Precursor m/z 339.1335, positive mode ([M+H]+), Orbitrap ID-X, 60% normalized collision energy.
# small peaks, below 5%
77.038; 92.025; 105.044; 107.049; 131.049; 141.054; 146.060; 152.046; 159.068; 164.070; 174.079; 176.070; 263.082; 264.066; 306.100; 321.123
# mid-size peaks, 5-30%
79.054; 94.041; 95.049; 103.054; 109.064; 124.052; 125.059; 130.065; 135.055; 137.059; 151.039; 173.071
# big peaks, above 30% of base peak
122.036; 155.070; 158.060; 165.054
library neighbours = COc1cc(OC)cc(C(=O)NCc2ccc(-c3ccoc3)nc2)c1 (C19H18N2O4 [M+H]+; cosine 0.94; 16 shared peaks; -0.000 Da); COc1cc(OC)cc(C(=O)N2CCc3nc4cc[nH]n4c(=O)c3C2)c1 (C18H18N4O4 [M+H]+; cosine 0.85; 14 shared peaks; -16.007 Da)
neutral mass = 338.1267
candidate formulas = C19H18N2O4 (-1.3 ppm), C13H19N6O3P (+1.8 ppm), C12H18N8O2S (-3.3 ppm), C16H19FN2O5 (-4.7 ppm); 34 CHNOPSFCl formulas within 5 ppm
formula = C19H18N2O4
fragments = 173.071 C10H9N2O+, 165.054 C9H9O3+, 158.060 C10H8NO+, 137.059 C8H9O2+, 130.065 C9H8N+, 125.059 C7H9O2+, 124.052 C7H8O2+, 122.036 C7H6O2+
smiles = COc1cc(OC)cc(C(=O)NCc2cncc(-c3ccco3)c2)c1
